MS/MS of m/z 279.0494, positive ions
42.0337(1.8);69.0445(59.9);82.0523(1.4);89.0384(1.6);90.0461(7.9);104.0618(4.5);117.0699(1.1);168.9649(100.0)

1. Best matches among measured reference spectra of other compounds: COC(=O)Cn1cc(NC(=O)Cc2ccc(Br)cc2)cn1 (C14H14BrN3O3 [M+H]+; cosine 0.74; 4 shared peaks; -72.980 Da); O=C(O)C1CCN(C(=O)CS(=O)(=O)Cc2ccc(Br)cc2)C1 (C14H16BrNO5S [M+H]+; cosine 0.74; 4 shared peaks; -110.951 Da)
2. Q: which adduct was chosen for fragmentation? [M+H]+
3. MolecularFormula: C13H15BrN2
4. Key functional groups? benzene ring; imidazole; aryl bromide
5. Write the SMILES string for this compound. Brc1ccc(CCCCn2ccnc2)cc1
6. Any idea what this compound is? Heme Oxygenase-1-IN-1
7. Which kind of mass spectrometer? Orbitrap ID-X
8. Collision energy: NCE 60%
